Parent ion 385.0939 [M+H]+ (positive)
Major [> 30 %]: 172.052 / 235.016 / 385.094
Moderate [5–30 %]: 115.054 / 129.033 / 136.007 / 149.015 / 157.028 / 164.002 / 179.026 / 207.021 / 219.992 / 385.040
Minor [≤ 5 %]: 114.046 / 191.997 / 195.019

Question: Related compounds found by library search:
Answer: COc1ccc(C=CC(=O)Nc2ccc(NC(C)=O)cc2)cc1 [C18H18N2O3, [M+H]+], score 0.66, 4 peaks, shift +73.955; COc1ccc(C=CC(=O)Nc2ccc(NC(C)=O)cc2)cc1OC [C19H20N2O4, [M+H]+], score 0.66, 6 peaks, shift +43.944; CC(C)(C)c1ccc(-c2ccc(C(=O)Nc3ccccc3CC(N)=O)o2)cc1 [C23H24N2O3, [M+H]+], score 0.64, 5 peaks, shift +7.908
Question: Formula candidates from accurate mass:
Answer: C20H17ClN2O4 (-2.8 ppm), C11H10F2N10O4 (+3.0 ppm), C19H17FN4S2 (-3.2 ppm), C16H13ClN8O2 (+4.2 ppm); 89 CHNOPSFCl formulas within 5 ppm
Question: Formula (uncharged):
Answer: C20H17ClN2O4
Question: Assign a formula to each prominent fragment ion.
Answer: 235.016 C12H8ClO3+, 207.021 C11H8ClO2+, 179.026 C10H8ClO+, 164.002 C9H5ClO+, 157.028 C10H5O2+, 149.015 C9H6Cl+, 136.007 C8H5Cl+, 129.033 C9H5O+
Question: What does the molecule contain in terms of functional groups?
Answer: amide, methoxy, benzene ring, aryl chloride
Question: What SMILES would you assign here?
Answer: COc1cc(Cl)cc2c1OC=CC(C(=O)Nc1ccc(NC(C)=O)cc1)=C2
Question: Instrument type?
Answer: Orbitrap ID-X, MSn scans merged into one pseudo-MS2
Question: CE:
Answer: NCE 20/40/45/60 merged
